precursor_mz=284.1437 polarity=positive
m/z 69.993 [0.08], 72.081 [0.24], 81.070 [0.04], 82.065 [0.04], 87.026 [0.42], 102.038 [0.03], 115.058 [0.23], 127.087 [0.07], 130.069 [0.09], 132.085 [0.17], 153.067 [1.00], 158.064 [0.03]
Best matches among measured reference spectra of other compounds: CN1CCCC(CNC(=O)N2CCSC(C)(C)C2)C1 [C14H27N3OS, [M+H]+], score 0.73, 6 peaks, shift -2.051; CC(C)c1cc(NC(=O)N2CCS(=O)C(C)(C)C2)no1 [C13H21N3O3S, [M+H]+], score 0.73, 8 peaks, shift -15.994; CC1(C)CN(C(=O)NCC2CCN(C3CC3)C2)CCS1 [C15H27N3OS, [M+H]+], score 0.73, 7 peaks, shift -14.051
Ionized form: [M+H]+
Monoisotopic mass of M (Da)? 283.1354
Possible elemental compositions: C21H17N (+1.1 ppm), C13H18F5N (+1.7 ppm), C13H21N3O2S (+3.4 ppm), C9H21N3O7 (-5.4 ppm), C14H22NO3P (+9.5 ppm); 20 CHNOPSFCl formulas within 10 ppm
Molecular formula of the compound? C13H21N3O2S
Give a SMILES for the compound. CC(C)c1cc(NC(=O)N2CCSC(C)(C)C2)no1
MS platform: Bruker timsTOF Pro 2
Energy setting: 40 eV
Collision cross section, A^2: 169.7
